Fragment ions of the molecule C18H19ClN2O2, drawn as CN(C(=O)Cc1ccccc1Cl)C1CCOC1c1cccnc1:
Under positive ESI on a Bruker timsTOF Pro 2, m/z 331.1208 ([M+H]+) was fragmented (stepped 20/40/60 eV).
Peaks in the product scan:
77.0396 3 C6H5+
79.0428 5 C5H5N+
80.0505 8 C5H6N+
103.0548 6 C8H7+
120.0814 4 C8H10N+
121.0657 5 C8H9O+
125.0159 18 C7H6Cl+
130.0659 9 C9H8N+
131.0510 16 C9H7O+
148.0764 100 C9H10NO+
149.1079 3 C9H13N2+
161.1079 5 C10H13N2+
179.1186 14 C10H15N2O+
331.1214 95 C18H20ClN2O2+
